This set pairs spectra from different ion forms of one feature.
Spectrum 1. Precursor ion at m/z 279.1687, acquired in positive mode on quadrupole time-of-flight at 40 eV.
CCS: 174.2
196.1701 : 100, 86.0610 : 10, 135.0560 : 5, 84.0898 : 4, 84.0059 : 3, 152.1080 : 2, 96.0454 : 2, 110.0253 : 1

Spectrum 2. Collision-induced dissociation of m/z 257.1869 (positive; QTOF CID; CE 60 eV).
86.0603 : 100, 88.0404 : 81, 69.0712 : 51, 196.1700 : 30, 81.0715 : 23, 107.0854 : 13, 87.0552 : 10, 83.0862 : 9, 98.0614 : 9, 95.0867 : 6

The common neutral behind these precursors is 256.1795 from 279.1687 as [M+Na]+; 256.1796 from 257.1869 as [M+H]+.
Empirical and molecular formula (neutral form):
C13H24N2O3
Label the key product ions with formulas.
from the [M+H]+ precursor, 196.1700 C12H22NO+, 88.0404 C3H6NO2+, 86.0603 C4H8NO+, 81.0715 C6H9+, 69.0712 C5H9+
Please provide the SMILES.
C1CC(C)(C)CCC1CC(=O)NCCOC(N)=O
